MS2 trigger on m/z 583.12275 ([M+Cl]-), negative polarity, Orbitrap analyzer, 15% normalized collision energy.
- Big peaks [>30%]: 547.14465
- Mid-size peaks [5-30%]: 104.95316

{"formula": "C26H28O13", "class": "Phenylpropanoids and polyketides > Isoflavonoids", "np_class": "Shikimates and Phenylpropanoids; Isoflavonoids", "smiles": "O=c1c(-c2ccc(O)cc2)coc2c(C3OC(COC4OCC(O)C(O)C4O)C(O)C(O)C3O)c(O)ccc12", "name": "Puerarin 6''-O-xyloside", "main_family": "Fabaceae"}
